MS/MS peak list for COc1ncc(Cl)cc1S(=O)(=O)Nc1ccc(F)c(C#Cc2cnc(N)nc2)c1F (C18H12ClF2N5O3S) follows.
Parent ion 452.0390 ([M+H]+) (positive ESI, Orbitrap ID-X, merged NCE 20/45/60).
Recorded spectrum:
-----
• m=246.0714 i=100
• m=219.0605 i=26
• m=452.0392 i=12 <C18H13ClF2N5O3S+>
• m=245.0636 i=7 <C12H7F2N4+>
• m=199.0538 i=3
• m=192.0494 i=3
• m=177.0384 i=2
-----
